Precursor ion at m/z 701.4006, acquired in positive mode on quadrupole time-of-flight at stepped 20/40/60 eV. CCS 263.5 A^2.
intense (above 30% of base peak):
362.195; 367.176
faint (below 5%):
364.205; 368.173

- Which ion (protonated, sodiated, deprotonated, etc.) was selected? [2M+Na]+
- Which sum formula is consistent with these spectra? C19H25N5O
